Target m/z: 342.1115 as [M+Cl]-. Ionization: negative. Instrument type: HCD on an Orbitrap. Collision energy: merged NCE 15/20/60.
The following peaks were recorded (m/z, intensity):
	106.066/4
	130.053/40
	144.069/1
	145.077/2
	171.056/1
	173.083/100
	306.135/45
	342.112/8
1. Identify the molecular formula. C17H17N5O
2. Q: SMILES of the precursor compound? Cc1cn(-c2ccc(NC(=O)Nc3ccccc3C)cc2)nn1
3. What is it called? DDX3-IN-1
